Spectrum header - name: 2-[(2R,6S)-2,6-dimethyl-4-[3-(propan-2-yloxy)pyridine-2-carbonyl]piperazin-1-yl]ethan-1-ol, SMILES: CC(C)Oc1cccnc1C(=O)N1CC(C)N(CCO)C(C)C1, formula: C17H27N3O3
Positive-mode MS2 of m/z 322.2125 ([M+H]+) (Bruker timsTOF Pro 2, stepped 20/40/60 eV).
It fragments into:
strong (>30%): 179.083 322.213
medium (5-30%): 94.029 98.097 102.092 121.040 122.025 165.067 219.114 221.130 222.127 223.109 261.161 262.157 265.156 280.167
CCS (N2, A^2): 179.7
